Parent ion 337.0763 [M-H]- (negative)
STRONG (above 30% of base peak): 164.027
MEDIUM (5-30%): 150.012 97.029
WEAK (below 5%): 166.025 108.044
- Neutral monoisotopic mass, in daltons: 338.0833
- Which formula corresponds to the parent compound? C16H16ClFN2O3
- Identify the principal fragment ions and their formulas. 164.027 C9H7ClN-, 150.012 C8H5ClN-, 97.029 C5H5O2-
- Canonical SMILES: C1CC(C(F)C(=O)O)CN1C(=O)c1c(Cl)c2ccccc2n1C
- MS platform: Bruker timsTOF Pro 2
- Which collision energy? 40 eV
- CCS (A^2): 175.4
